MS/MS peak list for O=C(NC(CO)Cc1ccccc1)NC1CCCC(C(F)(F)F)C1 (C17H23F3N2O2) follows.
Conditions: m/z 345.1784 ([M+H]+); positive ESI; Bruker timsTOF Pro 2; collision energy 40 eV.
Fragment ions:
	91.0544: 100
	117.0703: 48
	152.1076: 8
	105.0700: 8
	134.0969: 3
Ion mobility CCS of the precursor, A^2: 175.2
